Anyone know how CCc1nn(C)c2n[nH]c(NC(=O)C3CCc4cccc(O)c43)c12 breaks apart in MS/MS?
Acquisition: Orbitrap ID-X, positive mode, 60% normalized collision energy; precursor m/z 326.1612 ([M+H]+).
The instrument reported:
m/z = 67.0288, 79.0539, 95.0601, 105.0696, 123.0662, 133.0645, 134.0584, 149.0819
height = 5, 5, 5, 52, 5, 100, 7, 18
ann = -, C6H7+, -, C8H9+, C5H7N4+, C9H9O+, C6H6N4+, C7H9N4+
